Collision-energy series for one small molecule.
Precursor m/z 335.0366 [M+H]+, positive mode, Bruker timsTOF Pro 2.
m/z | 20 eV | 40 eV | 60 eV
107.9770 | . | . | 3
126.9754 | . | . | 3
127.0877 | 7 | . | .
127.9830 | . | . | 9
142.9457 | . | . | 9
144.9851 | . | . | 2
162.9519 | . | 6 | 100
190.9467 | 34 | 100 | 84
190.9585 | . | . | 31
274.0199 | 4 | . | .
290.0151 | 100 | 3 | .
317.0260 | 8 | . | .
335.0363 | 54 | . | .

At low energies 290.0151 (C12H11Cl2FNO2+) dominates the spectrum; 162.9519 (C6H2Cl2F+) does so at high energies.
Annotate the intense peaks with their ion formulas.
290.0151 C12H11Cl2FNO2+, 190.9467 C7H2Cl2FO+, 162.9519 C6H2Cl2F+
Molecular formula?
C13H13Cl2FN2O3
Can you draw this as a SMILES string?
NC(=O)C1(O)CCCN(C(=O)c2cc(F)c(Cl)cc2Cl)C1
